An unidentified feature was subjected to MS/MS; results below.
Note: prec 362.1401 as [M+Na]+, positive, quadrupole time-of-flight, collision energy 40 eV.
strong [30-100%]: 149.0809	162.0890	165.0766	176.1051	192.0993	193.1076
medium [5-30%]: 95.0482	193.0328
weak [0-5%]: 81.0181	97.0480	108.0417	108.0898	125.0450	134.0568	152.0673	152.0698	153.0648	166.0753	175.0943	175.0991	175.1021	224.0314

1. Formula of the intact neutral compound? C17H25NO4S
2. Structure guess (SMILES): Cc1ccc(C)c(S(=O)(=O)C2(C(=O)NCCCO)CCCC2)c1
